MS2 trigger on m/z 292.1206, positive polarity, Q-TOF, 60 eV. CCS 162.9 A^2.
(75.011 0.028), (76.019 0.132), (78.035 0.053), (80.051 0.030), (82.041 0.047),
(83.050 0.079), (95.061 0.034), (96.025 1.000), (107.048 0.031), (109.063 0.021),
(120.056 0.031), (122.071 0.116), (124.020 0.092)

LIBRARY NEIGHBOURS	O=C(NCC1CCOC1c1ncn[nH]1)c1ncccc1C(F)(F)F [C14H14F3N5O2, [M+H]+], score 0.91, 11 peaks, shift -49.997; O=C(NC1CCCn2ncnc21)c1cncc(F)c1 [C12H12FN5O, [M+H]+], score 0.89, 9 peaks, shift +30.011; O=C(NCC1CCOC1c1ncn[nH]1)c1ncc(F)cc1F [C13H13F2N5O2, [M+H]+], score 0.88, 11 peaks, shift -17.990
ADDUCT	[M+H]+
FORMULA	C13H14FN5O2
FRAGMENTS	124.020 C6H3FNO+, 122.071 C6H8N3+, 96.025 C5H3FN+, 83.050 C5H7O+
SMILES	O=C(NCC1CCOC1c1ncn[nH]1)c1ncccc1F
NAME	3-fluoro-N-{[(2S,3S)-2-(1H-1,2,4-triazol-5-yl)oxolan-3-yl]methyl}pyridine-2-carboxamide
